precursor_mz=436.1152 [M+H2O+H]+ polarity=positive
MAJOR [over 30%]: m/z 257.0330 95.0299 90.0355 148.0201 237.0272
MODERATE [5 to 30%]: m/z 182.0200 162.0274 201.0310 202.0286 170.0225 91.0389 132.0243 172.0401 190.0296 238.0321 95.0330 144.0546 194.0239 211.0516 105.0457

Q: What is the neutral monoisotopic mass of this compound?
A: 417.0961
Q: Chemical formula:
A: C18H11F4N7O
Q: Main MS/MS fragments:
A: 257.0330 C11H5F4N2O+; 237.0272 C11H4F3N2O+; 162.0274 C5H3F3N3+
Q: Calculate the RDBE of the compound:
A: 15
Q: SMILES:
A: O=C(Nc1cccc(-c2nnn[nH]2)c1)c1cnn(-c2ccc(F)cc2)c1C(F)(F)F
Q: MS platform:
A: Bruker timsTOF Pro 2
Q: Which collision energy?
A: 60 eV
Q: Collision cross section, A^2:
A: 202.7
